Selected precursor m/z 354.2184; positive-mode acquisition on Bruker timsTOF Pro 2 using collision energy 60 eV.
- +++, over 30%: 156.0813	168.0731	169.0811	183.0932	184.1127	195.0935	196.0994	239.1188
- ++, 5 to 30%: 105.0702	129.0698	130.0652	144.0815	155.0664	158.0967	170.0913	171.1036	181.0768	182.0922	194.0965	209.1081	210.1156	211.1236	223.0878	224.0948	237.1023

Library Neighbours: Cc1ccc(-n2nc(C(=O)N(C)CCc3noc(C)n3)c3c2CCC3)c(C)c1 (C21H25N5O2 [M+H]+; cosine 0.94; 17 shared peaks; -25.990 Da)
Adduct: [M+H]+
Formula: C21H27N3O2
Fragments: 239.1188 C15H15N2O+; 196.0994 C13H12N2+; 195.0935 C13H11N2+
Smiles: Cc1ccc(-n2nc(C(=O)NC3CCCCC3O)c3c2CCC3)c(C)c1
